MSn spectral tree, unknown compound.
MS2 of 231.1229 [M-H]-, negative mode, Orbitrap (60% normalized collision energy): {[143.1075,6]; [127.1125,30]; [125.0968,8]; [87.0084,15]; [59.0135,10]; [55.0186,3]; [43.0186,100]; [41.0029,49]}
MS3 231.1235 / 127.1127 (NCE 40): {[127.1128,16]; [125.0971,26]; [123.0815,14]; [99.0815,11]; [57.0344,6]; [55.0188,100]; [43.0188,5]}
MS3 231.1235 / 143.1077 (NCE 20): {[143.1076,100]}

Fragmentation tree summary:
C11H19O5-, minus C3H4O4 gives C8H15O-
C11H19O5-, minus C3H4O3 gives C8H15O2-
FORMULA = C11H20O5
SMILES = CCCCCCC(C(=O)O)C(O)CC(=O)O
